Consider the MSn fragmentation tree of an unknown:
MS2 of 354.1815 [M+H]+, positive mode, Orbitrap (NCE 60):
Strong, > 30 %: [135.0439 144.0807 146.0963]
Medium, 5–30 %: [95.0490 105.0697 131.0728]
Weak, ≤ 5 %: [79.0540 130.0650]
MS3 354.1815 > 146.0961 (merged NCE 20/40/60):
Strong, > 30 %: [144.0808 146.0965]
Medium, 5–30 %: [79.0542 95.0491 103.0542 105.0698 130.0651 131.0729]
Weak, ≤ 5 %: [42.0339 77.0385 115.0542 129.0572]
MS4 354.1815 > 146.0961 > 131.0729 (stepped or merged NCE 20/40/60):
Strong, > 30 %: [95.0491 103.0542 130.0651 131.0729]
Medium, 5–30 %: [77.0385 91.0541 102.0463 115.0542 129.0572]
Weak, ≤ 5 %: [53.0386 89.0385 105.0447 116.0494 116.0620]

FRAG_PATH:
C20H24N3O3+ -(C10H12N2O3)-> C10H12N+ -(CH3)-> C9H9N+
Question: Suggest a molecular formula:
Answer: C20H23N3O3
Question: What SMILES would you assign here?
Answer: COc1ccccc1C(=O)NCC(=O)NC1CN(C)Cc2ccccc21
